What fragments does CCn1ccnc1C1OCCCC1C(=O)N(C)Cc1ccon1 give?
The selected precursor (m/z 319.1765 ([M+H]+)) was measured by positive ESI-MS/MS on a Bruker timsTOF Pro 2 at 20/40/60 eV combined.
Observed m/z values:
mass/charge, int, ion
111.0450, 7, C6H7O2+
123.0563, 6, C6H7N2O+
133.0770, 4, C8H9N2+
135.0925, 4, C8H11N2+
161.1085, 4, C10H13N2+
163.0876, 2, C9H11N2O+
179.0910, 8, 
189.1034, 3, C11H13N2O+
207.1142, 100, C11H15N2O2+
319.1767, 43, C16H23N4O3+
CCS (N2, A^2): 168.1
